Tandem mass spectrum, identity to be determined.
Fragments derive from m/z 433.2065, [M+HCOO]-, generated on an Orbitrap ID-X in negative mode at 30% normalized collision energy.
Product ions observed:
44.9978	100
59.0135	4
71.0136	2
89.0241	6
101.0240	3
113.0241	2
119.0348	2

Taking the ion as [M+HCOO]-, the neutral mass is 433.2065 - 44.9982 = 388.2083 Da.
Candidates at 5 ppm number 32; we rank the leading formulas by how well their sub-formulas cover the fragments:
C16H24N10O2 -0.2 ppm, 100%
C23H32O3S +2.8 ppm, 100%
C19H32O8 -3.7 ppm, 100%
Fragment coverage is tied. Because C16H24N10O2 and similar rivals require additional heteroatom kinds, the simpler C19H32O8 is chosen (-3.7 ppm; RDBE 4).
The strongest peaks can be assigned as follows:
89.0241 C3H5O3-, loss of C17H28O7
59.0135 C2H3O2-, loss of C18H30O8; acetate or sugar cross-ring ion
44.9978 CHO2-, loss of C19H32O8
Best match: CC(=O)C=CC1(O)C(C)CC(OC2OC(CO)C(O)C(O)C2O)CC1(C)C [C19H32O8]
What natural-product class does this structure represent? Terpenoids > Apocarotenoids > Megastigmanes
Natural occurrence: Breynia fruticosa, Boscia salicifolia
